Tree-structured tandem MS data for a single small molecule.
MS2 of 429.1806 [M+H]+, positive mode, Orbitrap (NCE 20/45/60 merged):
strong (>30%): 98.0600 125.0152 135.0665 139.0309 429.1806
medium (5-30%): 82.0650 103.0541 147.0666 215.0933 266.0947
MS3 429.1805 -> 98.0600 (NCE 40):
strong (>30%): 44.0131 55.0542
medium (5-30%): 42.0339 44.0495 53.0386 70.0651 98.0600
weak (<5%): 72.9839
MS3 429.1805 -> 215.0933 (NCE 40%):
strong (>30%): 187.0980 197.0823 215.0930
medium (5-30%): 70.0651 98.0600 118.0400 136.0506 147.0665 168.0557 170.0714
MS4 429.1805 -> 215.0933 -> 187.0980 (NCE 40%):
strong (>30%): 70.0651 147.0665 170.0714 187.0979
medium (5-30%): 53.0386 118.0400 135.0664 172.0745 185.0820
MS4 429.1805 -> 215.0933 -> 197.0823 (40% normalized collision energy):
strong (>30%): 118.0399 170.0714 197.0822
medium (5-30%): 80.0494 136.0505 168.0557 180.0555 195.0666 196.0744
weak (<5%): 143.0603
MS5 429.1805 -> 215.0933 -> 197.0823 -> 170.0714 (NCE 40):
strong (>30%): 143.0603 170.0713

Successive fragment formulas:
C21H26ClN6O2+ -(C16H18ClN5O)-> C5H8NO+
C21H26ClN6O2+ -(C10H15ClN2O)-> C11H11N4O+ -(CO)-> C10H11N4+
C21H26ClN6O2+ -(C10H15ClN2O)-> C11H11N4O+ -(H2O)-> C11H9N4+ -(CHN)-> C10H8N3+
formula	C21H25ClN6O2
smiles	NC1(C(=O)NC(CCO)c2ccc(Cl)cc2)CCN(c2ncnc3[nH]ccc23)CC1
name	capivasertib
